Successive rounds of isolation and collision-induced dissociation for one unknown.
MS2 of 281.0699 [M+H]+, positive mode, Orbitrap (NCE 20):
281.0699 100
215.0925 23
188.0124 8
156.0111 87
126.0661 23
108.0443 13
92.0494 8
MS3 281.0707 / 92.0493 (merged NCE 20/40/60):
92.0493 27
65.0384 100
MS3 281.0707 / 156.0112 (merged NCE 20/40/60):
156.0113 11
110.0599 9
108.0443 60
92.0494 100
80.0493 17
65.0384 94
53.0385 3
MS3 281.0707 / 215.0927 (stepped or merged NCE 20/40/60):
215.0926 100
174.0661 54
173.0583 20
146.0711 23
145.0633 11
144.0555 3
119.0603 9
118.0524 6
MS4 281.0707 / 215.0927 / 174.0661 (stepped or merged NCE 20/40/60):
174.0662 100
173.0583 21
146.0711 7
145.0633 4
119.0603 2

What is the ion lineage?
C11H13N4O3S+, minus C5H7N3O3S gives C6H6N+
C11H13N4O3S+, minus C5H7N3O gives C6H6NO2S+
- What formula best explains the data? C11H12N4O3S
- Compound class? Benzenoids > Benzene and substituted derivatives > Benzenesulfonamides
- Structure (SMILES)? COc1cc(NS(=O)(=O)c2ccc(N)cc2)ncn1
- Compound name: sulfamonomethoxine
